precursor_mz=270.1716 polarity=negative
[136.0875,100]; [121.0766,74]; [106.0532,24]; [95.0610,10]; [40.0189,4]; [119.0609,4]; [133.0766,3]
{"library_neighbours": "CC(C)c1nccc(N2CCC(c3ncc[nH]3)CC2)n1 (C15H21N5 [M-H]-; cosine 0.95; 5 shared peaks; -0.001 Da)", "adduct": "[M-H]-", "neutral_mass": "271.1797", "formula": "C15H21N5", "precursor_ion": "C15H20N5-", "smiles": "CCc1cc(N2CCC(c3ncc[nH]3)CC2)nc(C)n1", "instrument": "Orbitrap ID-X", "collision_energy": "60% (normalized)"}
